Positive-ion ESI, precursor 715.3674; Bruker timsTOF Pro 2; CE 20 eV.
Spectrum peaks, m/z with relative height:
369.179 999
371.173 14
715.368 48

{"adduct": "[2M+Na]+", "formula": "C19H26N2O4", "fragments": "369.179 C19H26N2NaO4+"}
